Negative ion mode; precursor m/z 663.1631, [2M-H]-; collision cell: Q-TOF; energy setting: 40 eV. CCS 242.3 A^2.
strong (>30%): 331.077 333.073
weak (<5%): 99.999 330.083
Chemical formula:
C16H14ClFN4O
Determine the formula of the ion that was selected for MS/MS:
C32H27Cl2F2N8O2-
